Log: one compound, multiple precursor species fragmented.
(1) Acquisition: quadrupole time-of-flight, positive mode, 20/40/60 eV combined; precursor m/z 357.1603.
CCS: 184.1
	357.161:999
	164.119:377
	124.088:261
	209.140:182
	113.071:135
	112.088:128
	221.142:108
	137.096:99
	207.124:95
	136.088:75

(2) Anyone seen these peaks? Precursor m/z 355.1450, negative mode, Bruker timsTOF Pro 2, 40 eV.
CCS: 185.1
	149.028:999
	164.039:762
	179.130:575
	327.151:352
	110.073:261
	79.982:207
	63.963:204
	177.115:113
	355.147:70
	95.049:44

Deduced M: 356.1530 from 357.1603 as [M+H]+, 356.1523 from 355.1450 as [M-H]-.
Neutral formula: C15H24N4O4S. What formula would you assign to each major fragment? from the [M+H]+ precursor, 209.140 C10H17N4O+; 164.119 C9H14N3+; 124.088 C6H10N3+; 113.071 C5H9N2O+; 112.088 C5H10N3+. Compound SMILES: n1c(C)cc(N2CCCC(NS(=O)(=O)C3CCOCC3)C2=O)n1C.
